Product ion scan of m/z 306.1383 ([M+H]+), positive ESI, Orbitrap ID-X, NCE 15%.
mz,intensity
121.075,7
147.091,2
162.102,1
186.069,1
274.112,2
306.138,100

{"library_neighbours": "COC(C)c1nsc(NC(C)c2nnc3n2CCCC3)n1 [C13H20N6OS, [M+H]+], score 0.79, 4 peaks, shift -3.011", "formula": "C14H19N5OS", "smiles": "COCCc1nsc(N2CCN(c3ccccn3)CC2)n1", "name": "1-[3-(2-methoxyethyl)-1,2,4-thiadiazol-5-yl]-4-(pyridin-2-yl)piperazine"}
